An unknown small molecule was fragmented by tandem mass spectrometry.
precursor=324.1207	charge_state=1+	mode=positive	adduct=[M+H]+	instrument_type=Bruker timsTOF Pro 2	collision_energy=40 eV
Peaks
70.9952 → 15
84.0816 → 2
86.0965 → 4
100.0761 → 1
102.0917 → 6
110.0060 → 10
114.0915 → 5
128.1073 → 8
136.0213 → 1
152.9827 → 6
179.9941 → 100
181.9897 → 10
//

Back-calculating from [M+H]+, 324.1207 - 1.0073 yields a neutral mass of 323.1134 Da.
Mass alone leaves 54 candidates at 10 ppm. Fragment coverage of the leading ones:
C11H18FN3O7 +1.7 ppm, 75%
C9H20F3N3O4S +2.4 ppm, 78%
C15H21N3OS2 +2.5 ppm, 94%
C10H13F4N7O +5.1 ppm, 75%
C14H17N3O6 +5.2 ppm, 78%
m/z 110.0060: C5H4NS+ (C15H21N3OS2); unassigned (C14H17N3O6).
Taking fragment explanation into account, C15H21N3OS2 ranks highest (+2.5 ppm; RDBE 7).
Formulas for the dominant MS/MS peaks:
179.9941 C8H6NS2+, loss of C7H16N2O
128.1073 C7H14NO+, loss of C8H8N2S2
114.0915 C6H12NO+, loss of C9H10N2S2
110.0060 C5H4NS+, loss of C10H18N2OS
102.0917 C5H12NO+, loss of C10H10N2S2
86.0965 C5H12N+, loss of C10H10N2OS2
Fragment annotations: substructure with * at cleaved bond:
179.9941 *Cc1csc(-c2cccs2)n1
128.1073 *CC1CN(CC)CCO1
114.0915 *C1CN(CC)CCO1
102.0917 *CN(CC)CCO*
Final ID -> CCN1CCOC(CNCc2csc(-c3cccs3)n2)C1 | C15H21N3OS2
